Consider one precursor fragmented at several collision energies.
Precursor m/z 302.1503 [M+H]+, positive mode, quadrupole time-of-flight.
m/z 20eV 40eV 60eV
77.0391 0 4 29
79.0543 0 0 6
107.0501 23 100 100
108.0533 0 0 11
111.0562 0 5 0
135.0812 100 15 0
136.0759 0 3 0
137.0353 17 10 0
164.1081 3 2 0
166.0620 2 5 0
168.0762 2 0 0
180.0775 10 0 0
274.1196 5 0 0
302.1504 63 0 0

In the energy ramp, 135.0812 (C9H11O+) starts as the base peak and 107.0501 (C7H7O+) ends as it.
Q: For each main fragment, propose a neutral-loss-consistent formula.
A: 180.0775 C8H10N3O2+, 137.0353 C6H5N2O2+, 135.0812 C9H11O+, 107.0501 C7H7O+, 77.0391 C6H5+
Q: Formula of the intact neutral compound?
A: C16H19N3O3
Q: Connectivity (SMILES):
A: CCOc1ccc(CN(C)C(=O)c2ccc(=O)n(C)n2)cc1
